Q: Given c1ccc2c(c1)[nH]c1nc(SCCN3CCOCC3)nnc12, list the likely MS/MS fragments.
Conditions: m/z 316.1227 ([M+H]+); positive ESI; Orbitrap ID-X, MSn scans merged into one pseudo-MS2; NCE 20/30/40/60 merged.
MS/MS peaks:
114.091 999
229.054 471
316.123 244
70.065 128
169.051 97
42.034 83
84.081 52
61.011 29
58.995 24
170.071 22
